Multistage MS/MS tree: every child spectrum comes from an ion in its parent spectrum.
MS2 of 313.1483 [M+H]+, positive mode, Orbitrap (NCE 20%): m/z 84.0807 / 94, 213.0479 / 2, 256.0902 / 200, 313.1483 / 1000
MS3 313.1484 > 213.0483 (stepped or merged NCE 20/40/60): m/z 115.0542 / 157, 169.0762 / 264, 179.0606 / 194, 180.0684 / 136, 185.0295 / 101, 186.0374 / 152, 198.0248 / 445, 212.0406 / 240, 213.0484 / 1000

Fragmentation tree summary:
C17H21N4S+ -(C5H12N2)-> C12H9N2S+
Chemical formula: C17H20N4S
Structure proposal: Cc1cc2c(s1)Nc1ccccc1N=C2N1CCN(C)CC1
Structure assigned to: olanzapine
